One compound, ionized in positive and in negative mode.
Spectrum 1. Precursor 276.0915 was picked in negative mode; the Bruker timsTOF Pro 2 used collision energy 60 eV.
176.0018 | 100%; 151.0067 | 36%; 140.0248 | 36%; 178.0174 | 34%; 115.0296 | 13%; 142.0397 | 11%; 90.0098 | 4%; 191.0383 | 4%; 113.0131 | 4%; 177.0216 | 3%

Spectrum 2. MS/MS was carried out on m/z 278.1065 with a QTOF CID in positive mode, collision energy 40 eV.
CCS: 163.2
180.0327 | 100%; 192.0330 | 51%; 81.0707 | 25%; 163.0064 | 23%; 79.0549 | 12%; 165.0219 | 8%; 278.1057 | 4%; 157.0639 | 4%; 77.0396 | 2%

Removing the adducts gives 277.0988 from 276.0915 as [M-H]-; 277.0992 from 278.1065 as [M+H]+.
- Provide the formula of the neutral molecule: C14H16ClN3O
- Dominant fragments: from the [M+H]+ precursor, 192.0330 C9H7ClN3+; 180.0327 C8H7ClN3+; 163.0064 C8H4ClN2+; 81.0707 C6H9+; 79.0549 C6H7+
- Annotation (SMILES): Clc1ccc2c(NC3CCCOCC3)ncnc2c1
- Compound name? 7-chloro-N-(oxepan-4-yl)quinazolin-4-amine
